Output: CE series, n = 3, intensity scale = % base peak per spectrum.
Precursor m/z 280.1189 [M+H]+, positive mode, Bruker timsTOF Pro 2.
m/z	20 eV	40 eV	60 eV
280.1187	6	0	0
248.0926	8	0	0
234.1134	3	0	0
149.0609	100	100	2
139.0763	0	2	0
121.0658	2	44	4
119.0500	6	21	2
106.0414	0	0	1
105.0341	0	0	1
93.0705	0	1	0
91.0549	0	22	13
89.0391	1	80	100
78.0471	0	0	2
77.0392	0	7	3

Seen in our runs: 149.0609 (C9H9O2+) tops the low-energy scan, 89.0391 (C7H5+) tops the high-energy scan.
1. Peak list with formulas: 149.0609 C9H9O2+, 121.0658 C8H9O+, 119.0500 C8H7O+, 91.0549 C7H7+, 89.0391 C7H5+
2. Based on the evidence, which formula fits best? C14H17NO5
3. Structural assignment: COCc1cccc(C(=O)N2CCOC(C(=O)O)C2)c1
